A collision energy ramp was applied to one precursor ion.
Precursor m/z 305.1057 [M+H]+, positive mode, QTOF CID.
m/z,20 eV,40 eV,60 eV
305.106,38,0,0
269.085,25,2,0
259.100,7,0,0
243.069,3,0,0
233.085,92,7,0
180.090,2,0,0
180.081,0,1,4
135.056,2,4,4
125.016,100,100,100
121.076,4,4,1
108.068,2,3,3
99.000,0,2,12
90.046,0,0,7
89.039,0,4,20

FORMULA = C16H17ClN2O2
SMILES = CC(O)C(=O)Nc1ccccc1NCc1ccc(Cl)cc1
NAME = N-(2-{[(4-chlorophenyl)methyl]amino}phenyl)-2-hydroxypropanamide
